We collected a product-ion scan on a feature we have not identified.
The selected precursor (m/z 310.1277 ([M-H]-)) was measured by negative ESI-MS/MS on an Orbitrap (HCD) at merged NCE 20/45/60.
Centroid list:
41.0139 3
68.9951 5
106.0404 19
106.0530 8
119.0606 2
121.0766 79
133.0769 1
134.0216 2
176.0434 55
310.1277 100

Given [M-H]-, one obtains M = 310.1277 + 1.0073 = 311.1350 Da.
Exam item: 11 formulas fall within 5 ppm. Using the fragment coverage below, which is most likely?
C11H17N7O4 +2.5 ppm, 66%
C14H16F3N5 -2.6 ppm, 100%
C9H22N5O5P -2.8 ppm, 84%
C9H22FN7S2 -4.0 ppm, 83%
Unlike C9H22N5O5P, C14H16F3N5 can explain m/z 68.9951, namely as CF3-.
Note: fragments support C14H16F3N5 best. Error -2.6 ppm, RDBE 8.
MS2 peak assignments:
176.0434 C6H5F3N3-, loss of C8H10N2
121.0766 C7H9N2-, loss of C7H6F3N3
106.0404 C5H4N3-, loss of C9H11F3N2
68.9951 CF3-, loss of C13H15N5
Bond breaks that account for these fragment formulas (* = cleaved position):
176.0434 *N(*)c1nc(C)cc(C(F)(F)F)n1
68.9951 *C(F)(F)F
The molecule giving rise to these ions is Cc1cc(C(F)(F)F)nc(N2CCC(c3ncc[nH]3)CC2)n1 (C14H16F3N5).
